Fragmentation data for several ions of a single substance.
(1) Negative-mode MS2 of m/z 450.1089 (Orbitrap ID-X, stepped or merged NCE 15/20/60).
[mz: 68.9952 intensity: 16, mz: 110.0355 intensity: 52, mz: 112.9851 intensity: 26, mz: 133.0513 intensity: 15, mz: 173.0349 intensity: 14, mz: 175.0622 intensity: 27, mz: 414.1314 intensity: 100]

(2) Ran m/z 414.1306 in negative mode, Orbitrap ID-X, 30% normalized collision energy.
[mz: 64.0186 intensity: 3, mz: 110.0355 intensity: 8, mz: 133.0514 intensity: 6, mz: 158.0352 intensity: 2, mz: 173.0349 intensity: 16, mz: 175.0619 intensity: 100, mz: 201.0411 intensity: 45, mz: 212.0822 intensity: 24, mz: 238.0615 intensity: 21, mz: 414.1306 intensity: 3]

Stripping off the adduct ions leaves 415.1395 from 450.1089 as [M+Cl]-; 415.1379 from 414.1306 as [M-H]-.
- What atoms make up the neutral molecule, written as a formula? C21H17N7O3
- Which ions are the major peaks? from the [M-H]- precursor, 238.0615 C13H8N3O2-, 212.0822 C12H10N3O-, 201.0411 C9H5N4O2-, 175.0619 C8H7N4O-, 133.0514 C6H5N4-
- Annotated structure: c1cc(NC(=O)c2cccc(NC(=O)c3cnn(-c4ccc(=O)[nH]n4)c3C)c2)ccn1
